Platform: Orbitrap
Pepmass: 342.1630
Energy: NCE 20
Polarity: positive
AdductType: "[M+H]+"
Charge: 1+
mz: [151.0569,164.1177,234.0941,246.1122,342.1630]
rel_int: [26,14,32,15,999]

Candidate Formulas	C9H21F2N9OS (-0.2 ppm), C17H25FNO3P (+0.3 ppm), C19H23N3OS (-1.3 ppm), C13H26Cl2FN5 (+2.3 ppm), C10H22F2N7O2P (+4.9 ppm); 20 CHNOPSFCl formulas within 5 ppm
Formula	C19H23N3OS
Smiles	C1CN(C(=O)C2(c3cccs3)CCCC2)Cc2c3c(nn21)CCC3
